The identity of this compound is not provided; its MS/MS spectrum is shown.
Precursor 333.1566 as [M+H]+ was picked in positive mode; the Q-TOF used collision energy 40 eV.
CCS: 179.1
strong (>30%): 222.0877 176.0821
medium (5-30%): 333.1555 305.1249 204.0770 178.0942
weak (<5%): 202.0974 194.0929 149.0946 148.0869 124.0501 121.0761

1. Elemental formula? C16H20N4O4
2. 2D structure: Cc1nc2cc(=O)[nH]n2c(C)c1CC(=O)N(CC(=O)O)C1CCC1
3. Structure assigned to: 2-(N-cyclobutyl-2-{5,7-dimethyl-2-oxo-1H,2H-pyrazolo[1,5-a]pyrimidin-6-yl}acetamido)acetic acid
